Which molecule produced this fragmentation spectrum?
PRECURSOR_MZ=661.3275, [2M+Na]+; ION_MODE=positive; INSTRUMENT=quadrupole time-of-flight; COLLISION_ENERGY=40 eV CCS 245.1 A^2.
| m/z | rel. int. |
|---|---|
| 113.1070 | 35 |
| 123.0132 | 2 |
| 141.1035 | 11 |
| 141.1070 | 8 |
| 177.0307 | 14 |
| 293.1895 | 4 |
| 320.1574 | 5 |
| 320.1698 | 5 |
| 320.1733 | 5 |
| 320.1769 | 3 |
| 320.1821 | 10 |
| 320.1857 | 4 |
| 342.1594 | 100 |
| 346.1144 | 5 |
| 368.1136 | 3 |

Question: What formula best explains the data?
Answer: C17H22FN3O2
Question: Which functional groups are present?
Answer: lactam; urea; benzene ring; piperazine; aryl fluoride
Question: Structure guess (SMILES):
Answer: O=C(NCCCc1cccc(F)c1)N1CCN(C2CC2)C(=O)C1
